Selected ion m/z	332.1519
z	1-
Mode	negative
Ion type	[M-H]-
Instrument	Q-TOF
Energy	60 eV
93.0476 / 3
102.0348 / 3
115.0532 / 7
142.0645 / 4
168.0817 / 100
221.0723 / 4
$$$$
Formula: C19H19N5O
Fragments: 168.0817 C12H10N-; 93.0476 C5H5N2-
Groups: amide; benzene ring; pyridine
Smiles: C(NC(=O)c1ccc(-c2ccccc2)nc1C)c1nnc2n1CCC2
